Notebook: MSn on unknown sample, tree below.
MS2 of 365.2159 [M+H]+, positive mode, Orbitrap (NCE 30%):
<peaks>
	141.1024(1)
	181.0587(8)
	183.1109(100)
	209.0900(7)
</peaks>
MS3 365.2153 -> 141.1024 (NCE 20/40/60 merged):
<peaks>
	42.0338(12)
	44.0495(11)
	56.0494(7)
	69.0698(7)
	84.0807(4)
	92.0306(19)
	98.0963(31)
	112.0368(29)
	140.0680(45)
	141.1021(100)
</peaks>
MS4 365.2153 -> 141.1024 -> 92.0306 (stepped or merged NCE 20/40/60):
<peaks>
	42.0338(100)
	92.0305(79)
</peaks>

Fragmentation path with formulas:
C16H28F3N4O2+ -(C9H15F3N2O)-> C7H13N2O+
{"formula": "C16H27F3N4O2", "smiles": "CC(=O)N1CCC(CNC(=O)N2CCCN(CC(F)(F)F)CC2)CC1"}
